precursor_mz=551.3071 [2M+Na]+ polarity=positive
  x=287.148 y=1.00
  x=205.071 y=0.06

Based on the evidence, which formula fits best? C13H20N4O2. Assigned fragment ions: 287.148 C13H20N4NaO2+; 205.071 C7H10N4NaO2+. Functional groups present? amide. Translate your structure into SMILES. O=C(Nc1ncn(C2CCCCC2)n1)C1CCCO1. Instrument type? Bruker timsTOF Pro 2. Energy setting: 60 eV. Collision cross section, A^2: 250.3.
